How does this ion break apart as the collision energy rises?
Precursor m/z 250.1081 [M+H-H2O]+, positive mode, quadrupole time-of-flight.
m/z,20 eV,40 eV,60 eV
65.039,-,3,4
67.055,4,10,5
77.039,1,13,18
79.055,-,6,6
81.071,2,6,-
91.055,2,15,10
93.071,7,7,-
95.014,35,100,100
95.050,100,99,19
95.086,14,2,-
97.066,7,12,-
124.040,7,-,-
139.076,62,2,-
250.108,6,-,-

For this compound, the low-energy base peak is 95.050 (C6H7O+) and the high-energy base peak is 95.014 (C5H3O2+).
{"formula": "C13H17NO5", "smiles": "C1CC(C(CNC(=O)c2ccoc2)C(=O)O)CCO1"}
